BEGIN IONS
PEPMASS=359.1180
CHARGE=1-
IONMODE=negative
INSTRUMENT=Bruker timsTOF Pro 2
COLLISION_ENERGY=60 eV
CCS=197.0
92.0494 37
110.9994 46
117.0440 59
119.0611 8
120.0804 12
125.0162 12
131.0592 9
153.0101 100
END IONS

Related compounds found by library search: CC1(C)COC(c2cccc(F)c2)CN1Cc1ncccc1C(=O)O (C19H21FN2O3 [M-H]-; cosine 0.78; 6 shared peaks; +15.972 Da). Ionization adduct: [M-H]-. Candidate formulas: C10H26ClN6O2PS (-3.1 ppm), C19H21ClN2O3 (+3.3 ppm), C15H25N2O4PS (-5.5 ppm), C10H20F3N6O3P (-9.4 ppm); 98 CHNOPSFCl formulas within 10 ppm. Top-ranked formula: C19H21ClN2O3. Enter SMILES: CC1(C)COC(c2cccc(Cl)c2)CN1Cc1ncccc1C(=O)O.
